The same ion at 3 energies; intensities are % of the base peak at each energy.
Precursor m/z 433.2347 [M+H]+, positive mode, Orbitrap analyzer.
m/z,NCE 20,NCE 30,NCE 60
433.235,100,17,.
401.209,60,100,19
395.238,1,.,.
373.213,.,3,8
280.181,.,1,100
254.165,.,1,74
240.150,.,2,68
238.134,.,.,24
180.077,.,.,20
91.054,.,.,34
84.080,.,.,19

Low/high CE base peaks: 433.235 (C24H29N6O2+) / 280.181 (C18H22N3+).
1. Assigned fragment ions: 401.209 C23H25N6O+, 280.181 C18H22N3+, 254.165 C16H20N3+, 240.150 C15H18N3+, 238.134 C15H16N3+, 180.077 C8H10N3O2+, 91.054 C7H7+, 84.080 C5H10N+
2. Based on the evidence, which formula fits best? C24H28N6O2
3. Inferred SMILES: C(c1ccccc1)c1nnc(N2CCN(c3cnc(C(=O)OC)cn3)C(C)C2)c(C)c1C
